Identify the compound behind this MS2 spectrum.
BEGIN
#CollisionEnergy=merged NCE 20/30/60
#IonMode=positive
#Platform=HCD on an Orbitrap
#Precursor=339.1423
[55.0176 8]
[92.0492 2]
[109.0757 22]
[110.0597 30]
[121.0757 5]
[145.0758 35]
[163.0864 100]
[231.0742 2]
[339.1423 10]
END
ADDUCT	[M+H]+
NEUTRAL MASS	338.1354
PRECURSOR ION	C16H18F3N4O+
FRAGMENTS	163.0864 C9H11N2O+, 145.0758 C9H9N2+, 109.0757 C6H9N2+
FORMULA	C16H17F3N4O
RDBE	9
GROUPS	amide, pyridine, pyrazole, trifluoromethyl
SMILES	Cc1ccnc(NC(=O)CCn2nc(C(F)(F)F)cc2C2CC2)c1
NAME	3-[5-cyclopropyl-3-(trifluoromethyl)-1H-pyrazol-1-yl]-N-(4-methyl-2-pyridinyl)propanamide
